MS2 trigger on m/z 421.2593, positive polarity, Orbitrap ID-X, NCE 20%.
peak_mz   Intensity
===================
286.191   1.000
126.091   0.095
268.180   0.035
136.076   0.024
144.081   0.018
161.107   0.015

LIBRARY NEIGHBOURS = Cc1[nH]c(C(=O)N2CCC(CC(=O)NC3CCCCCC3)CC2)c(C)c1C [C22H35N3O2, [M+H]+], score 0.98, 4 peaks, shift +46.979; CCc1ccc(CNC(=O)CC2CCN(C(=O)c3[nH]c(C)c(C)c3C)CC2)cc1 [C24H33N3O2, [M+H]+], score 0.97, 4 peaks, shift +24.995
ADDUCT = [M+H]+
CANDIDATE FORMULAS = C25H32N4O2 (-1.2 ppm), C12H31F3N10O3 (-3.0 ppm), C20H35F3N4S (-3.4 ppm), C18H37N4O5P (+4.4 ppm); 29 CHNOPSFCl formulas within 5 ppm
FORMULA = C25H32N4O2
FRAGMENTS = 286.191 C17H24N3O+, 268.180 C17H22N3+, 126.091 C7H12NO+
SMILES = c1cccc2c(CCNC(=O)CC3CCN(C(=O)c4[nH]c(C)c(C)c4C)CC3)c[nH]c12
